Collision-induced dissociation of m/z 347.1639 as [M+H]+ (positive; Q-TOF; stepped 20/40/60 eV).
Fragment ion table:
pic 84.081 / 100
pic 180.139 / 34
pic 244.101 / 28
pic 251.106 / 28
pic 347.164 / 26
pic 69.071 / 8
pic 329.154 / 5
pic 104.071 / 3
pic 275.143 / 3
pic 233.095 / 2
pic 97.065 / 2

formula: C15H26N2O5S
smiles: C1C(S(=O)(=O)N(C)CCC(=O)O)CCCN1C(=O)C1CCCC1
